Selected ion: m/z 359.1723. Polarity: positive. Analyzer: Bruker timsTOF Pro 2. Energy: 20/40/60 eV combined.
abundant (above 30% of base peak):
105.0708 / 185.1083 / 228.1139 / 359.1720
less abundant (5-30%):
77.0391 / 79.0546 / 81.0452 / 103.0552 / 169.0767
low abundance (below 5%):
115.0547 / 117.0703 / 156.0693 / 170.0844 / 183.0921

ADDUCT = [M+H]+
CANDIDATE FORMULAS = C18H22N4O4 (+2.6 ppm), C18H30O3S2 (+3.9 ppm), C13H31ClN4OS2 (+6.3 ppm), C17H26O8 (+6.3 ppm), C9H21F3N10S (+7.5 ppm); 63 CHNOPSFCl formulas within 10 ppm
FORMULA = C18H22N4O4
SMILES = O=C(O)C1CN(C(=O)NCc2nccn2CCc2ccccc2)CCO1
